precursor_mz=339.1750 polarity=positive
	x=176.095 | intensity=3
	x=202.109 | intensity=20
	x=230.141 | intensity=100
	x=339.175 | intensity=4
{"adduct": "[M+H]+", "formula": "C15H20F2N6O", "fragments": "202.109 C10H12N5+", "smiles": "CCn1cnc2c(N3CCCCC3C(=O)NCC(F)F)ncnc21", "instrument": "Bruker timsTOF Pro 2", "collision_energy": "40 eV", "ccs": "175.5"}
